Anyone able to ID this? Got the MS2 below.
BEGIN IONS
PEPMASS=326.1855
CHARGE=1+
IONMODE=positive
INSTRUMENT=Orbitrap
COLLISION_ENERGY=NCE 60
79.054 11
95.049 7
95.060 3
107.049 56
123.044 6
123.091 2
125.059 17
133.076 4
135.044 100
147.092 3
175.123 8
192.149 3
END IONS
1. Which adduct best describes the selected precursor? [M+H]+
2. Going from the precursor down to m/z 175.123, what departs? C8H9NO2
3. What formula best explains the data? C19H23N3O2
4. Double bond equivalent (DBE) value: 10
5. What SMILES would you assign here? Cc1ccc(O)cc1C(=O)N1CCCC2c3ncn(C)c3CCC21
